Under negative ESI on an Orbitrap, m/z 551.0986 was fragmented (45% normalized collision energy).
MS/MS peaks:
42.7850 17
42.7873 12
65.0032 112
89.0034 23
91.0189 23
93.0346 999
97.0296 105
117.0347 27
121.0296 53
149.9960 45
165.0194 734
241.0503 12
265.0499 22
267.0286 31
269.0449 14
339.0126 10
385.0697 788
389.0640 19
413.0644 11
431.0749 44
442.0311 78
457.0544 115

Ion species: [M-H]-
Which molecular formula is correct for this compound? C31H20O10
Suggested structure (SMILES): COc1cc(O)c2c(=O)c(-c3c(O)cc(O)c4c(=O)cc(-c5ccc(O)cc5)oc34)c(-c3ccc(O)cc3)oc2c1
